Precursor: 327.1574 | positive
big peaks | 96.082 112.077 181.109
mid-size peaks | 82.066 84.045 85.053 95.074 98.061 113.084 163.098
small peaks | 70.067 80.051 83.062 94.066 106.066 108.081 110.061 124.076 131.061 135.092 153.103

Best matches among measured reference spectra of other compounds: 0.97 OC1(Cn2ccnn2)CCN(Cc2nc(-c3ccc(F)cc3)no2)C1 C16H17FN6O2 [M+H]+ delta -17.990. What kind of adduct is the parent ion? [M+H]+. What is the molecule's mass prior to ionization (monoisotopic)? 326.1491. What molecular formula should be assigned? C16H18N6O2. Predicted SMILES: OC1(Cn2ccnn2)CCN(Cc2nc(-c3ccccc3)no2)C1. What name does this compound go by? 1-[(3-phenyl-1,2,4-oxadiazol-5-yl)methyl]-3-[(1H-1,2,3-triazol-1-yl)methyl]pyrrolidin-3-ol. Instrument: Bruker timsTOF Pro 2. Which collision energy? 40 eV. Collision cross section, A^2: 178.9.
